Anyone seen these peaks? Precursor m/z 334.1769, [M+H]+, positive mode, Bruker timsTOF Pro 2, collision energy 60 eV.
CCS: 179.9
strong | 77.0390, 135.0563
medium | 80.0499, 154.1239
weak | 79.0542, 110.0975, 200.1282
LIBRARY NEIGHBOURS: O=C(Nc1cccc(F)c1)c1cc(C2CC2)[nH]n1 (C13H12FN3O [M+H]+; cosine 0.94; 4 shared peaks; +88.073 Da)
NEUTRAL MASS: 333.1689
CANDIDATE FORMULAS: C17H23N3O4 (+2.3 ppm), C16H26F2NO2P (+8.1 ppm), C14H24F5NO2 (-9.3 ppm); 32 CHNOPSFCl formulas within 10 ppm
FORMULA: C17H23N3O4
FRAGMENTS: 135.0563 C7H7N2O+; 80.0499 C5H6N+; 77.0390 C6H5+
SMILES: O=C(O)C1CCC(C2CCN(C(=O)c3cc(C4CC4)[nH]n3)CC2)O1
NAME: (2R,5S)-5-[1-(5-cyclopropyl-1H-pyrazole-3-carbonyl)piperidin-4-yl]oxolane-2-carboxylic acid
